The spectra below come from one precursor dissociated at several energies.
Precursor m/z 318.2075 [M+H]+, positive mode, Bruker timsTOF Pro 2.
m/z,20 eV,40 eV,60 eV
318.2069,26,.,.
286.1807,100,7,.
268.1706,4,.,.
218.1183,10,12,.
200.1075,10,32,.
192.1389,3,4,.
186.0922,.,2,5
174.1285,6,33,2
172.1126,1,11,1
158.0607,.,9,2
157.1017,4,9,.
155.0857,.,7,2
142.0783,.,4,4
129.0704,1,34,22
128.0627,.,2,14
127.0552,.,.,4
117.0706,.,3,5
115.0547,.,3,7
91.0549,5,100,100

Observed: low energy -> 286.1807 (C18H24NO2+) base peak; high energy -> 91.0549 (C7H7+) base peak.
Fragments: 286.1807 C18H24NO2+, 218.1183 C13H16NO2+, 200.1075 C13H14NO+, 174.1285 C12H16N+, 172.1126 C12H14N+, 129.0704 C10H9+, 128.0627 C10H8+, 91.0549 C7H7+
Formula: C19H27NO3
Smiles: COC1(CC(=O)N2CCCC(CO)(c3ccccc3)C2)CCC1
